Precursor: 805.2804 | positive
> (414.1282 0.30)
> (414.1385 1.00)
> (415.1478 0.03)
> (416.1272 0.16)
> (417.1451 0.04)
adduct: [2M+Na]+
neutral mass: 391.1467
formula: C21H21N5OS
precursor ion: C42H42N10NaO2S2+
rdbe: 14
instrument: Bruker timsTOF Pro 2
collision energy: 20 eV
ccs: 276.0
